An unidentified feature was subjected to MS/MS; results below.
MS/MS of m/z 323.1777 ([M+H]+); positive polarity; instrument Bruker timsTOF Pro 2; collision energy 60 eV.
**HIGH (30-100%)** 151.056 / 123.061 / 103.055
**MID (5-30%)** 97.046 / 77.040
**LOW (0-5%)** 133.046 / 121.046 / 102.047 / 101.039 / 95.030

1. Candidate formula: C17H23FN2O3
2. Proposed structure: C=CCC(CC)NC(=O)NCCc1cc(F)cc2c1OCOC2
